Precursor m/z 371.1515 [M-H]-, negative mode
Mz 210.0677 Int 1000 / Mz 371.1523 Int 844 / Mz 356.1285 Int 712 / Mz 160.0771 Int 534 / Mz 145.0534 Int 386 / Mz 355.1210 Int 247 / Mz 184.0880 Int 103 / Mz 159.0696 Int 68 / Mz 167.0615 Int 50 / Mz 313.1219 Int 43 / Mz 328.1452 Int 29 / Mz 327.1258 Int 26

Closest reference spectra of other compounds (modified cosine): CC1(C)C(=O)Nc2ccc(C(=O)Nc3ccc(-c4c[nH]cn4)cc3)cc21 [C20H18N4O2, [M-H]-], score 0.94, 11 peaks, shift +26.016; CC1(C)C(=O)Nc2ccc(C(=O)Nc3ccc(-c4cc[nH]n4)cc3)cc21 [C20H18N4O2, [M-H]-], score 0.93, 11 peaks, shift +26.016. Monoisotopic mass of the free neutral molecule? 372.1586. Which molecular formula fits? C22H20N4O2. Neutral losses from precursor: CH3 (a methyl radical) to 356.1285. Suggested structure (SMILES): CC1(C)C(=O)Nc2ccc(C(=O)Nc3ccc(Nc4ccncc4)cc3)cc21. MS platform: Bruker timsTOF Pro 2. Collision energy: 40 eV. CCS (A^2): 207.2.
